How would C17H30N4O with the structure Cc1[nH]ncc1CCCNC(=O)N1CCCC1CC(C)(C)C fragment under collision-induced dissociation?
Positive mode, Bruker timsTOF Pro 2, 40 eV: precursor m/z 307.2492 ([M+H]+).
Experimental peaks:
strong (>30%): 69.070 [C5H9+] 83.086 [C6H11+] 95.061 [C5H7N2+] 142.160 [C9H20N+] 166.098 [C8H12N3O+] 168.139 [C10H18NO+]
medium (5-30%): 81.070 [C6H9+] 84.081 [C5H10N+] 97.102 [C7H13+] 98.061 [C5H8NO+] 98.097 [C6H12N+] 112.077 [C6H10NO+] 112.112 [C7H14N+] 121.077 [C7H9N2+] 123.092 [C7H11N2+] 123.118 [C9H15+] 126.092 [C7H12NO+] 126.129 [C8H16N+] 140.119 [C7H14N3+] 151.112 [C10H15O+]
